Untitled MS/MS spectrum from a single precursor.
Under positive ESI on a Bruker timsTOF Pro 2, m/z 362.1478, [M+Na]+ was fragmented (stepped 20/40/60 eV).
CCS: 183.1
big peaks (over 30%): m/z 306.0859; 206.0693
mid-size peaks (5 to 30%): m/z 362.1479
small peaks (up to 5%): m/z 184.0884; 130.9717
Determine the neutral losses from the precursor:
C4H8 (butene) to 306.0859
Formula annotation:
C19H21N3O3
Top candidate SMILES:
CC(C)(C)OC(=O)CCc1nc(Cc2cccc3cccnc23)no1
